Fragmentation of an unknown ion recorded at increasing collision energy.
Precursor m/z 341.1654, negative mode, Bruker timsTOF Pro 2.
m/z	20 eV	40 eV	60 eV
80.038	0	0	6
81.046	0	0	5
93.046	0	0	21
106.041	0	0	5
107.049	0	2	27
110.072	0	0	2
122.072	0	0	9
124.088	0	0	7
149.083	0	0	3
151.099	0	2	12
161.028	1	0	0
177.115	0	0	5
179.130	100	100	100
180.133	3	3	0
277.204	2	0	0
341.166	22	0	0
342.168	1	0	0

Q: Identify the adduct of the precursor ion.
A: [M-H]-
Q: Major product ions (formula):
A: 179.130 C9H15N4-; 151.099 C7H11N4-; 93.046 C5H5N2-
Q: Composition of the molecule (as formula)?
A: C15H26N4O3S
Q: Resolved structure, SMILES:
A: CCN1CCN(S(=O)(=O)CC2CCCCO2)CC1c1ncc[nH]1
